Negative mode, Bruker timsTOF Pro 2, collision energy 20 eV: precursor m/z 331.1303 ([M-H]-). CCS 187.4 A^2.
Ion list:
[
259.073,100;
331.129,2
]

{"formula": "C17H20N2O5", "smiles": "COC(=O)c1ccc2c(c1)CCC(NC(=O)OCC1CC1)C(=O)N2", "name": "methyl 3-{[(cyclopropylmethoxy)carbonyl]amino}-2-oxo-2,3,4,5-tetrahydro-1H-1-benzazepine-7-carboxylate"}
